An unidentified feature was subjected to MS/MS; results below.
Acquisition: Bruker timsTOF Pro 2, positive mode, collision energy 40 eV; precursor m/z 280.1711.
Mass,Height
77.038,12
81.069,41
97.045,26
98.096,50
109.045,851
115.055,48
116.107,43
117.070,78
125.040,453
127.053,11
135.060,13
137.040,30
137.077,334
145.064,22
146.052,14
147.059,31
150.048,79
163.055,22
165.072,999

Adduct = [M+H]+
Formula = C16H22FNO2
Smiles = OC1CCCC1CNC1CCCOc2cc(F)ccc21
Name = 2-{[(8-fluoro-2,3,4,5-tetrahydro-1-benzoxepin-5-yl)amino]methyl}cyclopentan-1-ol
